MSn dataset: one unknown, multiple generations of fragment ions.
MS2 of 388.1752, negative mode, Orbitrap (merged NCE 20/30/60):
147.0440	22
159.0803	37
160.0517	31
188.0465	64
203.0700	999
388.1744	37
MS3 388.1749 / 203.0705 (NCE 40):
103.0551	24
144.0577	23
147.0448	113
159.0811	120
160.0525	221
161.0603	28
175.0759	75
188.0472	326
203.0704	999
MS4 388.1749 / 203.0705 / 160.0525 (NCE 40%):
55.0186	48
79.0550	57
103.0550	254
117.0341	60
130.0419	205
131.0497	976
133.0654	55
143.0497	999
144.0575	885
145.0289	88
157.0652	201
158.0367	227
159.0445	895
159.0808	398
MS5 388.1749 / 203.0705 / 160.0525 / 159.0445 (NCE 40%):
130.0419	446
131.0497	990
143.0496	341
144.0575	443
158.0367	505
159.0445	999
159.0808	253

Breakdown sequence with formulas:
C21H26NO6-, minus C9H15NO3 gives C12H11O3-, minus C2H3O gives C10H8O2-, minus H gives C10H7O2-
Ion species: [M-H]-. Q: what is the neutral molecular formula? C21H27NO6. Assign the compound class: Organic acids and derivatives > Carboxylic acids and derivatives. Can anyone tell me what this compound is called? EiM07-16861. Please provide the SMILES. CCc1cc(=O)oc2c(C)c(OC(C)C(=O)NC(CC(C)C)C(=O)O)ccc12.
